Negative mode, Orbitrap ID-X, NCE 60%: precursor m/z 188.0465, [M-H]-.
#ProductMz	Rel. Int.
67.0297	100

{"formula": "C9H7N3O2", "smiles": "O=C(O)c1ccnc(-n2cccn2)c1"}
